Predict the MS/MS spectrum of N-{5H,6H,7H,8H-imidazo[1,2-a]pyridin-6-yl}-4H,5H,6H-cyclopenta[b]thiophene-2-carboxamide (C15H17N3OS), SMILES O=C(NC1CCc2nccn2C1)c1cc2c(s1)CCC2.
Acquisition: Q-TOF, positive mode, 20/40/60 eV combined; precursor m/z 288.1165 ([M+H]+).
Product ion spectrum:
79.0545 : 8 / 82.0529 : 7 / 106.0533 : 6 / 121.0769 : 24 / 123.0271 : 8 / 139.0873 : 12 / 151.0221 : 80 / 288.1172 : 100
Collision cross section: 171.3
